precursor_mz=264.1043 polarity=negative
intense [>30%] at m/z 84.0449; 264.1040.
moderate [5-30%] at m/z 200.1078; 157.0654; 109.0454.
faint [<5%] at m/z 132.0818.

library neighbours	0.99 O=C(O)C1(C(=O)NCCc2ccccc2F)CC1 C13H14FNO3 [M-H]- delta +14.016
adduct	[M-H]-
formula	C14H16FNO3
fragments	200.1078 C13H14NO-, 109.0454 C7H6F-, 84.0449 C4H6NO-
smiles	CC(Cc1ccccc1F)NC(=O)C1(C(=O)O)CC1
instrument	Bruker timsTOF Pro 2
collision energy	20 eV
ccs	162.8
